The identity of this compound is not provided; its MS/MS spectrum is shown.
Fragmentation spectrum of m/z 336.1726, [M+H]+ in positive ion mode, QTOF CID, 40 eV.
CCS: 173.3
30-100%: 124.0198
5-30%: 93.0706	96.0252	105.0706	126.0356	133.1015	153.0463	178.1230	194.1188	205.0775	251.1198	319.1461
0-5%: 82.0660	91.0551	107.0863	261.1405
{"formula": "C17H22FN3O3", "smiles": "NC(=O)C1CCOC1CC1CCN(C(=O)c2cncc(F)c2)CC1"}
